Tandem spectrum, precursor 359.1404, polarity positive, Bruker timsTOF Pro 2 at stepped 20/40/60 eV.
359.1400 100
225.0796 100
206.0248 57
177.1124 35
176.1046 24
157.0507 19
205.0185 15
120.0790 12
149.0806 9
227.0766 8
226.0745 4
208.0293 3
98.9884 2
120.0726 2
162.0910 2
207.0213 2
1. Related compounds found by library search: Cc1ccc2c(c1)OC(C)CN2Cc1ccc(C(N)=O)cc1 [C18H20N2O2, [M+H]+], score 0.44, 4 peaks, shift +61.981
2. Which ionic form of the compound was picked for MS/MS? [M+Na]+
3. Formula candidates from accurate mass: C17H24N2O3S (+1.2 ppm), C12H25ClN6OS (+3.8 ppm), C19H25ClO3 (+5.8 ppm), C11H24ClF3N4O2 (-8.4 ppm), C15H23F3N2OS (+8.5 ppm); 49 CHNOPSFCl formulas within 10 ppm
4. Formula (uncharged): C17H24N2O3S
5. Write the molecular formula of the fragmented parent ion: C17H24N2NaO3S+
6. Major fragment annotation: 225.0796 C9H16NNaO2S+, 206.0248 C8H9NNaO2S+, 205.0185 C10H7NO2S+, 177.1124 C9H16NNaO+, 176.1046 C9H15NNaO+, 157.0507 C8H8NNaO+, 149.0806 C7H12NNaO+, 120.0790 C6H11NNa+
7. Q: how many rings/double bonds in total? 7
8. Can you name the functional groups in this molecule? amide, benzene ring
9. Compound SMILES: C1CCCCCN1C(=O)C(C)S(=O)Cc1cccc(C(N)=O)c1
